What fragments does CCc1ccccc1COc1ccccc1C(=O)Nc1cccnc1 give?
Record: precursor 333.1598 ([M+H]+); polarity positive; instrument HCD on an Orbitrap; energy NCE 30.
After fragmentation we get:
95.0600 | 11% <C5H7N2+> / 119.0853 | 12% <C9H11+> / 121.0394 | 73% <C6H5N2O+> / 213.0661 | 2% <C12H9N2O2+> / 213.1389 | 16% / 214.0739 | 100% <C12H10N2O2+> / 333.1607 | 3% <C21H21N2O2+>
